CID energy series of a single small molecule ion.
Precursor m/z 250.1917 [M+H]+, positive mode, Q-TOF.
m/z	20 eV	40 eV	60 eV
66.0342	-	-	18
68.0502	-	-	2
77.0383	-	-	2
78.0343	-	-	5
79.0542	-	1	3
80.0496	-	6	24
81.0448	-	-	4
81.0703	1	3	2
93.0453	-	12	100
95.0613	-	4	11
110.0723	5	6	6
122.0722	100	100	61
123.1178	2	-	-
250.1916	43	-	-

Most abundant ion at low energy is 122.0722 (C6H8N3+); at high energy it is 93.0453 (C5H5N2+).
Label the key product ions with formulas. 122.0722 C6H8N3+; 95.0613 C5H7N2+; 93.0453 C5H5N2+; 80.0496 C5H6N+; 66.0342 C4H4N+. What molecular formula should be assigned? C14H23N3O. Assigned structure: Cc1ccnc(NCC2CCOC2C(C)(C)C)n1.
